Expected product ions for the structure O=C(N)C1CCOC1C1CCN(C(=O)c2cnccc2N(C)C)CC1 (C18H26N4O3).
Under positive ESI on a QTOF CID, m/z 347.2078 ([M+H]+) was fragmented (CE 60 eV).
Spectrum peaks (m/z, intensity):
m/z = 151.088 149.072 133.077 121.077 106.054 94.066 92.050 80.050
INTENSITY = 32.9 100.0 68.1 76.8 14.3 26.6 18.2 11.7
CCS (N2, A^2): 181.6
